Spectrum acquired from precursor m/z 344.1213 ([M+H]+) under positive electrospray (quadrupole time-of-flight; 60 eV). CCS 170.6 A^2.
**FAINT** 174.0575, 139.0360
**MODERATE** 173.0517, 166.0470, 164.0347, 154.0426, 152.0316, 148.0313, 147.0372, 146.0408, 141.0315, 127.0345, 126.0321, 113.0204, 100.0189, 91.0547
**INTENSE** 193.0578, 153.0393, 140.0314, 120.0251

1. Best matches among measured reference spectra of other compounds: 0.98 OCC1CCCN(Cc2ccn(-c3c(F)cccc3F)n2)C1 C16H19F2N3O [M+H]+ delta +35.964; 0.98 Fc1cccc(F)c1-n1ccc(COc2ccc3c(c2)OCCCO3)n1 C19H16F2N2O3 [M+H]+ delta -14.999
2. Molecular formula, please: C18H15F2N3O2
3. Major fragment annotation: 193.0578 C10H7F2N2+, 113.0204 C6H3F2+, 91.0547 C7H7+
4. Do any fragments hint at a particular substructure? 91.0547 = benzyl/tropylium
5. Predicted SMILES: NC(=O)Cc1cccc(OCc2ccn(-c3c(F)cccc3F)n2)c1
